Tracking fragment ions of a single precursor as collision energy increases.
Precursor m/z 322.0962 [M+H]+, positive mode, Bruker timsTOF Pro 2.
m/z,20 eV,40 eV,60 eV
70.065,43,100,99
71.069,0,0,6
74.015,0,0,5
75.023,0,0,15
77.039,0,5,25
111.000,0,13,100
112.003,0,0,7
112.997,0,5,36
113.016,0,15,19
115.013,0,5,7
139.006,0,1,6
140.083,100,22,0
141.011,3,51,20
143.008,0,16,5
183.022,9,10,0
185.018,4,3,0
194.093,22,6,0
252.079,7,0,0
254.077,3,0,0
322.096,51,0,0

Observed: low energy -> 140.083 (C6H10N3O+) base peak; high energy -> 111.000 (C6H4Cl+) base peak.
1. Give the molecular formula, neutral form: C15H16ClN3O3
2. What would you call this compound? 3-(4-chlorophenoxy)-1-[2-(1,2,4-oxadiazol-3-yl)pyrrolidin-1-yl]propan-1-one
3. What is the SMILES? O=C(CCOc1ccc(Cl)cc1)N1CCCC1c1ncon1
